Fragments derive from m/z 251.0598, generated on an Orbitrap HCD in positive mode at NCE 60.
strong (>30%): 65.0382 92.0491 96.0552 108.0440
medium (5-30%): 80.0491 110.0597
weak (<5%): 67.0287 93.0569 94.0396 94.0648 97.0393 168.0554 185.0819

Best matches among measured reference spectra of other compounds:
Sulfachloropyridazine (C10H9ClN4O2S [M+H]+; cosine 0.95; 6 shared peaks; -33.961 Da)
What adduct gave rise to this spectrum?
[M+H]+
Which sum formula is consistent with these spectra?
C10H10N4O2S
Parent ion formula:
C10H11N4O2S+
Report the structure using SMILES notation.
Nc1ccc(S(=O)(=O)Nc2ncccn2)cc1
Which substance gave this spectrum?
sulfadiazine
